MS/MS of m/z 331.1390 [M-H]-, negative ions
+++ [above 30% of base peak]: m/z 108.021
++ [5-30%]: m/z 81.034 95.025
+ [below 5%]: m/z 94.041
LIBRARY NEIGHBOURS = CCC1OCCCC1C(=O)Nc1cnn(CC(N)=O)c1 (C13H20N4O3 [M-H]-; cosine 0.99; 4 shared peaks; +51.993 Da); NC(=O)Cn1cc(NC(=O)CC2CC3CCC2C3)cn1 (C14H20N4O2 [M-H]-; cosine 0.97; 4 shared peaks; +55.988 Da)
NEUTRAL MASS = 332.1460
FORMULA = C14H19F3N4O2
FRAGMENTS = 108.021 C4H2N3O-, 95.025 C4H3N2O-, 81.034 C5H5O-
RDBE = 6
SMILES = NC(=O)Cn1cc(NC(=O)CC2CCC(C(F)(F)F)CC2)cn1
INSTRUMENT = Bruker timsTOF Pro 2
COLLISION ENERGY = 60 eV
CCS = 180.3
